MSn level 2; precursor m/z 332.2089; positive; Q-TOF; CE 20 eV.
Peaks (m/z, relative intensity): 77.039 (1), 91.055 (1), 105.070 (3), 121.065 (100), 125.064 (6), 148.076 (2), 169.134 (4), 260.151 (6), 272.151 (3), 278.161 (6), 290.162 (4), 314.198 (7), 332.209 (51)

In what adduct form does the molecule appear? [M+H]+. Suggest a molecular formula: C17H25N5O2. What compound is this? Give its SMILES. CCC1CN(c2nnnn2Cc2cccc(CO)c2)CC(CC)O1. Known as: (3-{[5-(2,6-diethylmorpholin-4-yl)-1H-1,2,3,4-tetrazol-1-yl]methyl}phenyl)methanol.
